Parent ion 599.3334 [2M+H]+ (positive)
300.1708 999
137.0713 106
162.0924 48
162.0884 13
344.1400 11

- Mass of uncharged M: 299.1634
- Formula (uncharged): C17H21N3O2
- Putative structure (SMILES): CCc1nn(C)cc1C(=O)N1CC(C)Oc2cc(C)ccc21
- Instrument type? Bruker timsTOF Pro 2
- Which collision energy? 40 eV
- CCS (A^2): 247.5
